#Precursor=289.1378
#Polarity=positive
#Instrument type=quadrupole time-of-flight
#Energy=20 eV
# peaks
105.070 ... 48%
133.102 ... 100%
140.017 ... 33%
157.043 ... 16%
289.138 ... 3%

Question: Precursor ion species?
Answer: [M+H]+
Question: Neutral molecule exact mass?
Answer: 288.1296
Question: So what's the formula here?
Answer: C16H20N2OS
Question: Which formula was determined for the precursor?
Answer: C16H21N2OS+
Question: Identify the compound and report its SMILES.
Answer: s1ccnc1CCC(=O)NC(CC)c1ccc(C)cc1
